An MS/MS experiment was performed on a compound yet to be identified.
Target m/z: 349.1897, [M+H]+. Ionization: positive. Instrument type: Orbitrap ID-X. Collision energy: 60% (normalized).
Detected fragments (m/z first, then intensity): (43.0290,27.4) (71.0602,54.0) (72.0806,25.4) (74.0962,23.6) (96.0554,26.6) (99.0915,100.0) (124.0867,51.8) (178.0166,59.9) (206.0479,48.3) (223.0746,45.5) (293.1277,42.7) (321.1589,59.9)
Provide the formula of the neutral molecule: C17H25ClN6
Can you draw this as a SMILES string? CCN(CC)c1nc(Nc2ccc(Cl)cc2)nc(N(CC)CC)n1
Compound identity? N6-(4-chlorophenyl)-N2,N2,N4,N4-tetraethyl-1,3,5-triazine-2,4,6-triamine
